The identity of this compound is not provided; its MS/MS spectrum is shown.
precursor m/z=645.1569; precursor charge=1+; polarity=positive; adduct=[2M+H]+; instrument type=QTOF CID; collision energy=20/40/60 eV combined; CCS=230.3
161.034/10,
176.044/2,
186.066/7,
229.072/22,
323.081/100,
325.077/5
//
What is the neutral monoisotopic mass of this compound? 322.0736. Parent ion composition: C26H29N8O8S2+. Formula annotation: C13H14N4O4S. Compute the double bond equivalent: 9. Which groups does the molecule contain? sulfone; benzene ring; imidazole. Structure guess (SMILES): CCS(=O)(=O)CCc1noc(-c2cccc3[nH]c(=O)[nH]c23)n1.
